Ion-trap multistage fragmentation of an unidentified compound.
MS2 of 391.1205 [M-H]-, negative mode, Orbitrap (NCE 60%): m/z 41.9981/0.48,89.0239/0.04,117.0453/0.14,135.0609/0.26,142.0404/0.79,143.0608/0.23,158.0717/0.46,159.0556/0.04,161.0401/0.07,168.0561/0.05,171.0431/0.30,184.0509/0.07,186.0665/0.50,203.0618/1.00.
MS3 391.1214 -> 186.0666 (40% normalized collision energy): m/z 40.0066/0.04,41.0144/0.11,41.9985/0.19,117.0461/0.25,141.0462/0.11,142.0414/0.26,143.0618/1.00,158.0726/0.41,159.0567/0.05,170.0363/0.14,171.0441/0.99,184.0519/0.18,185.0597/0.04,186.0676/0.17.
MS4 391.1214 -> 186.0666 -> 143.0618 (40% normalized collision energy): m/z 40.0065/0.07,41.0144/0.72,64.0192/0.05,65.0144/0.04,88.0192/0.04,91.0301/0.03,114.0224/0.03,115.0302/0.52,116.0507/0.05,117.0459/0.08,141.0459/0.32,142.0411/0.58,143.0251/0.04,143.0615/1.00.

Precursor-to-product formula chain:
C21H16FN4O3- -(C11H8FNO2)-> C10H8N3O- -(CHNO)-> C9H7N2-
MolecularFormula: C21H17FN4O3. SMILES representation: CC1(c2cccc(-c3noc(C4CC4c4ccc(F)cc4)n3)c2)NC(=O)NC1=O. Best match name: 5-(3-{5-[2-(4-fluorophenyl)cyclopropyl]-1,2,4-oxadiazol-3-yl}phenyl)-5-methylimidazolidine-2,4-dione.
